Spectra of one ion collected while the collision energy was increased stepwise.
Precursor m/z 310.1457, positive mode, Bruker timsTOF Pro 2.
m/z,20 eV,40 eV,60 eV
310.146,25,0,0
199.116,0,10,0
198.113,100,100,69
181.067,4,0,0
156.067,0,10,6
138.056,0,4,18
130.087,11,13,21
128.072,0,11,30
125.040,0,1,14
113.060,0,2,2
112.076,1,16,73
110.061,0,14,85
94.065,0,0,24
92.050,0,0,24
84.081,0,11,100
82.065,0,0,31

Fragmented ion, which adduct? [M+H]+. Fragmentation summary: 130.087 C6H12NO2+, 128.072 C6H10NO2+, 125.040 C7H6FO+, 112.076 C6H10NO+, 94.065 C6H8N+, 92.050 C6H6N+, 84.081 C5H10N+, 82.065 C5H8N+. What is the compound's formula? C16H20FNO4. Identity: 1-[4-(4-fluorophenoxy)butanoyl]piperidine-4-carboxylic acid. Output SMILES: O=C(O)C1CCN(C(=O)CCCOc2ccc(F)cc2)CC1.
